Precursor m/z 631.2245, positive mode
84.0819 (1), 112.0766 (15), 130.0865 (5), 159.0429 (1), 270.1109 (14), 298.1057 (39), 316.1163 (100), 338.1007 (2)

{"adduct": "[2M+H]+", "formula": "C15H16F3NO3", "fragments": "130.0865 C6H12NO2+, 112.0766 C6H10NO+", "smiles": "O=C(O)C1CCCN(C(=O)Cc2ccc(C(F)(F)F)cc2)C1", "instrument": "Bruker timsTOF Pro 2", "collision_energy": "40 eV", "ccs": "226.1"}
